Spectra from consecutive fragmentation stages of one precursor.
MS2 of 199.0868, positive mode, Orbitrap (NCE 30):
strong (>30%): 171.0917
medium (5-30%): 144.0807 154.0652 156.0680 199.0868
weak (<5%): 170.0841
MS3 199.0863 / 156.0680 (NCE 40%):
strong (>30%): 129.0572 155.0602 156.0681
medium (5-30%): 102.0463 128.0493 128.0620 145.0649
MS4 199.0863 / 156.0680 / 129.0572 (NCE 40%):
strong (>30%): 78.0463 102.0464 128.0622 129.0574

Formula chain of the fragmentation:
C12H11N2O+, minus C2H3O gives C10H8N2+, minus CHN gives C9H7N+
1. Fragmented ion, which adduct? [M+H-H2O]+
2. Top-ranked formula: C12H12N2O2
3. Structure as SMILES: Cn1nc(C2CC2C(=O)O)c2ccccc21
